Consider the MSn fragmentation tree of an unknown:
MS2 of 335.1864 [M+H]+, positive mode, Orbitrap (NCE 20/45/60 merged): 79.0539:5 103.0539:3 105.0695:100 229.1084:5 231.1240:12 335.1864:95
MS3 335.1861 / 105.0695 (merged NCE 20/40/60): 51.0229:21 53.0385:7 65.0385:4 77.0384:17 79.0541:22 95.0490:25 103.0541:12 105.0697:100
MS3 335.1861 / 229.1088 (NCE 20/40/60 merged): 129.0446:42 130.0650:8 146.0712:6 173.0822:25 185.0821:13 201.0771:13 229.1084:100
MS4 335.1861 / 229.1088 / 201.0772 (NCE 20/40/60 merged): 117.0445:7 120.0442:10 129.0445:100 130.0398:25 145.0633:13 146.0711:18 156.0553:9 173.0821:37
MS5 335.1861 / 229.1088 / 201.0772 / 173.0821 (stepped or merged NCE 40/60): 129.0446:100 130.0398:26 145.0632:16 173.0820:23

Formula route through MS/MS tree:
C20H23N4O+, minus C12H14N4O gives C8H9+
C20H23N4O+, minus C8H10 gives C12H13N4O+, minus C2H4 gives C10H9N4O+, minus CO gives C9H9N4+
1. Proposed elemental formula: C20H22N4O
2. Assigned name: N-[(4-METHYLPHENYL)METHYL]-4-(MORPHOLIN-4-YL)PHTHALAZIN-1-AMINE
3. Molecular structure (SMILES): Cc1ccc(CNc2nnc(N3CCOCC3)c3ccccc23)cc1
